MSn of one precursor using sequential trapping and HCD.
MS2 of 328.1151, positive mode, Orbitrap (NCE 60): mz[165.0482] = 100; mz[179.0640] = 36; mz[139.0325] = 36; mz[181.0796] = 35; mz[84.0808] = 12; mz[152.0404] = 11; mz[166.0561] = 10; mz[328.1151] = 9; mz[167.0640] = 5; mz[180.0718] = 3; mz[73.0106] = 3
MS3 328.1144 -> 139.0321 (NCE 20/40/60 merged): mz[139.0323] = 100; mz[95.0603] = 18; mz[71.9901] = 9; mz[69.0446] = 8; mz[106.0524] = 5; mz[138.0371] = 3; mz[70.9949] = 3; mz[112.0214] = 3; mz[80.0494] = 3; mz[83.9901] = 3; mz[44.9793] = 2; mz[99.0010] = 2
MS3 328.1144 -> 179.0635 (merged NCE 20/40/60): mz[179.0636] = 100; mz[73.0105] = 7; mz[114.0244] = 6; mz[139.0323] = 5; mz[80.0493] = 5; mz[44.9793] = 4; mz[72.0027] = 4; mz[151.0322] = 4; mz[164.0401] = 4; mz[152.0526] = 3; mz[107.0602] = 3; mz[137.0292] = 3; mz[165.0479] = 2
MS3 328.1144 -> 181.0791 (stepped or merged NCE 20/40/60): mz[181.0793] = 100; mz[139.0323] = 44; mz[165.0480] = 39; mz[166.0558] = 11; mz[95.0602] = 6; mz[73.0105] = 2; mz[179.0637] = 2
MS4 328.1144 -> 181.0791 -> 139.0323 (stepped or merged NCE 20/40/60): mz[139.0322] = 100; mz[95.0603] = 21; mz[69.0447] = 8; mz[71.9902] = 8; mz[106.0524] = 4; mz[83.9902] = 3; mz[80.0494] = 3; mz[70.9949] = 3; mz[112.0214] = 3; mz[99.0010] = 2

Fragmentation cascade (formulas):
C14H22N3O2S2+ -(C8H15NO2S)-> C6H7N2S+
C14H22N3O2S2+ -(C5H11NO2S)-> C9H11N2S+
C14H22N3O2S2+ -(C5H9NO2S)-> C9H13N2S+ -(C3H6)-> C6H7N2S+
Adduct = [M+H]+
Formula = C14H21N3O2S2
Smiles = Cc1cn2c(S(=O)(=O)N3CCCCC3)c(C(C)C)nc2s1
Name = 1-{[2-METHYL-6-(PROPAN-2-YL)IMIDAZO[2,1-B][1,3]THIAZOL-5-YL]SULFONYL}PIPERIDINE
